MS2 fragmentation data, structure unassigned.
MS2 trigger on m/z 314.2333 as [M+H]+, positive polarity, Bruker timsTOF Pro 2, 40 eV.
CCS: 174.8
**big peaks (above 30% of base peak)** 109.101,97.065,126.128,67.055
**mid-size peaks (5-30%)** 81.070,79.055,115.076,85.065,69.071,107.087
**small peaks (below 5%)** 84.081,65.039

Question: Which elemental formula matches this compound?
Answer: C17H31NO4
Question: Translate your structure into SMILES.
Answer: C(C)C1(CC)C(NC(=O)C2(CO)CCOCC2)CC1OCC
Question: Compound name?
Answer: N-(3-ethoxy-2,2-diethylcyclobutyl)-4-(hydroxymethyl)oxane-4-carboxamide
